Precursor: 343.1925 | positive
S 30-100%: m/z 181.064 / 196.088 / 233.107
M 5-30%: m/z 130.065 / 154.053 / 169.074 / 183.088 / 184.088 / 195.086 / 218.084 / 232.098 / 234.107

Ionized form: [M+H]+
Which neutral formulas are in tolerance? C19H31FS2 (+0.3 ppm), C22H22N4 (+2.3 ppm), C15H32Cl2N2O2 (+3.3 ppm), C19H28F2OS (+6.8 ppm), C13H25F3N4O3 (-7.7 ppm); 42 CHNOPSFCl formulas within 10 ppm
From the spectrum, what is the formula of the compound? C22H22N4
What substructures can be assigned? nitrile; benzene ring; pyridine; piperidine
SMILES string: Cc1ccc2ncc(C#N)c(N3CCC(Cc4cccnc4)CC3)c2c1
Instrument: Bruker timsTOF Pro 2
Which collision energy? 60 eV
Collision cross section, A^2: 189.3
